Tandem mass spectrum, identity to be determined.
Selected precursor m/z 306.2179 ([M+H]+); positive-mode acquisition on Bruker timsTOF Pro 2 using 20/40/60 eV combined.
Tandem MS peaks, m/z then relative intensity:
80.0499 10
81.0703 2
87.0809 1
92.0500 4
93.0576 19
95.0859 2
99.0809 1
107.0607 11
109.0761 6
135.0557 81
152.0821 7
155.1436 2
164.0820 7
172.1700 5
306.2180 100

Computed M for [M+H]+: 306.2179 - 1.0073 = 305.2106
10 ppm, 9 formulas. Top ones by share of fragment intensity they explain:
C17H27N3O2 +1.0 ppm, 100%
C10H24FN9O +6.0 ppm, 31%
C13H23N9 +9.8 ppm, 34%
Top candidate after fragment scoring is C17H27N3O2 at +1.0 ppm with RDBE 6.
The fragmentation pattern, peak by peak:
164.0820 C8H10N3O+, loss of C9H18O
152.0821 C7H10N3O+, loss of C10H18O
135.0557 C7H7N2O+, loss of C10H21NO
109.0761 C6H9N2+, loss of C11H19NO2
107.0607 C6H7N2+, loss of C11H21NO2
93.0576 C6H7N+, loss of C11H21N2O2
80.0499 C5H6N+, loss of C12H22N2O2
Structural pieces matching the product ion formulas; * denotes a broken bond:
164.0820 *CNC(=O)NCc1ccncc1
152.0821 *NC(=O)NCc1ccncc1
135.0557 *C(=O)NCc1ccncc1
109.0761 *NCc1ccncc1
Note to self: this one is CC(C)(C)C1OCCCC1CNC(=O)NCc1ccncc1, C17H27N3O2.
